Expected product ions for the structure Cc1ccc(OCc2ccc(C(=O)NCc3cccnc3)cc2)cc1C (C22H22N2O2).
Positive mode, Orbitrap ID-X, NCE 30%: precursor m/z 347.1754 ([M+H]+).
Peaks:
data = [(91.054, 14), (107.060, 3), (197.107, 5), (225.102, 67), (226.110, 100), (239.107, 2), (347.175, 41)]
